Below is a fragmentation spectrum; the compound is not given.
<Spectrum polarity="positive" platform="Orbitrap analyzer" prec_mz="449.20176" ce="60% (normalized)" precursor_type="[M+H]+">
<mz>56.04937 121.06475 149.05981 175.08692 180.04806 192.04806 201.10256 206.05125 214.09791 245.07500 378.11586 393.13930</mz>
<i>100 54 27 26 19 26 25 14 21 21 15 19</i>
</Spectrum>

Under [M+H]+, neutral M equals 449.20176 - 1.0073 = 448.1945 Da.
A 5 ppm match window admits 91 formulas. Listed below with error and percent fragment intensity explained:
C22H29FN4O3S +0.1 ppm, 96%
C14H25FN10O6 +0.5 ppm, 90%
C15H29N8O6P -0.6 ppm, 90%
C24H33ClN2O2S -1.4 ppm, 94%
C25H28N4O2S +2.6 ppm, 100%
Fragments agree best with C25H28N4O2S, which has 14 rings plus double bonds and a +2.6 ppm error.
Reading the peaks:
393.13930 C21H21N4O2S+, loss of butene (C4H8)
378.11586 C20H18N4O2S+, loss of C5H11
245.07500 C13H13N2OS+, loss of C12H16N2O
206.05125 C10H10N2OS+, loss of C15H19N2O
175.08692 C10H11N2O+, loss of C15H18N2OS
Fragment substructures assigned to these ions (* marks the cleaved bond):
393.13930 *c1csc(=Nc2c(C)n(C)n(-c3ccccc3)c2=O)n1-c1ccc(OC)cc1
206.05125 *N=c1scc(*)n1-c1ccc(OC)cc1
These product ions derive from COc1ccc(-n2c(C(C)(C)C)csc2=Nc2c(C)n(C)n(-c3ccccc3)c2=O)cc1, molecular formula C25H28N4O2S.
